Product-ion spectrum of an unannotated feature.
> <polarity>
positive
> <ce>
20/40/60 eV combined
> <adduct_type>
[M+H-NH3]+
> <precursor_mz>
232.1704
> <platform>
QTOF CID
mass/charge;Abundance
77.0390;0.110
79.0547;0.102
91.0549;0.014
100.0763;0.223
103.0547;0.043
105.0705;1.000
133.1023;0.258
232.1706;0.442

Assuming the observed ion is [M+H-NH3]+, M is 232.1704 + 16.0193 = 248.1897 Da.
5 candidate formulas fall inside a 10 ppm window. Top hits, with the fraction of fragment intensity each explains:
C12H25FN2O2 -1.3 ppm, 13%
C15H24N2O +3.3 ppm, 100%
C8H21FN8 +9.5 ppm, 21%
Best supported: C15H24N2O, mass error +3.3 ppm, RDBE 5.
Can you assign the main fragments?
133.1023 C10H13+, loss of C5H9NO
105.0705 C8H9+, loss of C7H13NO
103.0547 C8H7+, loss of C7H15NO
100.0763 C5H10NO+, loss of C10H12
79.0547 C6H7+, loss of C9H15NO
77.0390 C6H5+, loss of C9H17NO; phenyl
Likely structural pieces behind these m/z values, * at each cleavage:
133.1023 *C(C)Cc1ccc(C)cc1
105.0705 *Cc1ccc(C)cc1
103.0547 *Cc1ccc(C)cc1
79.0547 *c1ccc(*)cc1
We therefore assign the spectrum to Cc1ccc(CC(C)N(C)C(=O)CCCN)cc1, a compound of formula C15H24N2O.
